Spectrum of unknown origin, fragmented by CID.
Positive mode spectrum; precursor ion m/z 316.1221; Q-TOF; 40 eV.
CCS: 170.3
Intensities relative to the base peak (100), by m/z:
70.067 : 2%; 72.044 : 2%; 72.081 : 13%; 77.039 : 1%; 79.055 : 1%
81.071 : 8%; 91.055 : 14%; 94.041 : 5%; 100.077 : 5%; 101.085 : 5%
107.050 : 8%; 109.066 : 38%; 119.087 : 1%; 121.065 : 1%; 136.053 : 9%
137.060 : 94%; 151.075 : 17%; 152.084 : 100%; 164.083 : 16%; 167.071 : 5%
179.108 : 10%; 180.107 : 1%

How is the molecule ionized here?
[M+H]+
MolecularFormula:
C14H21NO5S
Give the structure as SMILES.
COc1cc(C)c(S(=O)(=O)C(C)C(=O)N(C)C)cc1OC
Identify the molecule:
2-(4,5-dimethoxy-2-methylbenzenesulfonyl)-N,N-dimethylpropanamide
